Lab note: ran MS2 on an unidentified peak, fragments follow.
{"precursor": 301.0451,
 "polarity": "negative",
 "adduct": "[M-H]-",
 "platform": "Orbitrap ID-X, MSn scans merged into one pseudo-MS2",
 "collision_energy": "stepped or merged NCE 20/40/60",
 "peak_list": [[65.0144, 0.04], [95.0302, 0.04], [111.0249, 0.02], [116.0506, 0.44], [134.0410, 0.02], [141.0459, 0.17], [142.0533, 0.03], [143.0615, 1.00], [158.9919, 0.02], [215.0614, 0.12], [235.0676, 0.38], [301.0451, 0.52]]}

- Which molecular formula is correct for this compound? C15H11FN2O2S
- Predicted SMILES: O=S(=O)(Nc1cnc2ccccc2c1)c1ccc(F)cc1
- Which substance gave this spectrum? 4-FLUORO-N-(QUINOLIN-3-YL)BENZENESULFONAMIDE
